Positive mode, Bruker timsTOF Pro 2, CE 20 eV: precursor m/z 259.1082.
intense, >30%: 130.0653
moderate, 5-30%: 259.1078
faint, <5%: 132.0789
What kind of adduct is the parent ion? [M+H]+
Candidate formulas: C14H14N2O3 (+1.9 ppm), C11H15FN2O4 (-2.6 ppm), C9H20FO5P (-9.0 ppm); 25 CHNOPSFCl formulas within 10 ppm
Which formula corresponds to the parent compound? C14H14N2O3
Top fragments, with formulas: 130.0653 C9H8N+
Functional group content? carboxylic acid; amide; benzene ring; indole
Annotation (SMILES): O=C(O)C1CN(C(=O)Cn2ccc3ccccc32)C1
